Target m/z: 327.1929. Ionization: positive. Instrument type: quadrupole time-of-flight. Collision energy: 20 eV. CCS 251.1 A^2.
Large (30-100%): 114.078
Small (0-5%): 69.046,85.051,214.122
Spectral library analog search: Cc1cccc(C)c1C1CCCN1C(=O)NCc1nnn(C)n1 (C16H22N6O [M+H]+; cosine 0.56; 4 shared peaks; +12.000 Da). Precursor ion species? [M+H]+. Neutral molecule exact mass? 326.1855. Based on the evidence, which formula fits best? C17H22N6O. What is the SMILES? Cn1nnc(CNC(=O)NC2C3CCC2Cc2ccccc2C3)n1. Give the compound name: 3-[(2-methyl-2H-1,2,3,4-tetrazol-5-yl)methyl]-1-{tricyclo[8.2.1.0,3,8]trideca-3,5,7-trien-13-yl}urea.
